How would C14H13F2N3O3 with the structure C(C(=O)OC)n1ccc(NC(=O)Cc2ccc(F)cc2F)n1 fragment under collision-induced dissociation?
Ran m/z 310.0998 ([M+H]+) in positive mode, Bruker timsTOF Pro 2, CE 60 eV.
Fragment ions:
<pre>
69.045	0.075 = C3H5N2+
79.029	0.030 = C4H3N2+
96.056	0.367 = C4H6N3+
101.020	0.093
107.029	0.081 = C7H4F+
127.036	1.000 = C7H5F2+
</pre>
Collision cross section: 169.1
